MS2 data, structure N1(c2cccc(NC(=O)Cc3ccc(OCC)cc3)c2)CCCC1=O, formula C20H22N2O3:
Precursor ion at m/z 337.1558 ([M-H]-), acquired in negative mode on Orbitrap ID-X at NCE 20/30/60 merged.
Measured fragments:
short (below 5%): 135.0810 [C9H11O-], 108.0214, 175.0877 [C10H11N2O-], 161.0603 [C10H9O2-], 132.0215 [C8H4O2-]. medium (5-30%): 107.0497 [C7H7O-], 201.0663 [C11H9N2O2-]. tall (above 30% of base peak): 337.1558 [C20H21N2O3-], 106.0420 [C7H6O-].
